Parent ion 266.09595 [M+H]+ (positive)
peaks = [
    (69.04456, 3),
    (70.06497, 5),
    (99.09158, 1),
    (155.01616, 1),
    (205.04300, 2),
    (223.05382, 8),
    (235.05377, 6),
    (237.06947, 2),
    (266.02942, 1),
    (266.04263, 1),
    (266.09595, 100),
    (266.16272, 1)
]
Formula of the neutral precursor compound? C12H15N3O2S. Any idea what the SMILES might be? CN(C1=NS(=O)(=O)c2ccccc21)C1CCNC1. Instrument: Orbitrap ID-X. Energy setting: 20% (normalized).
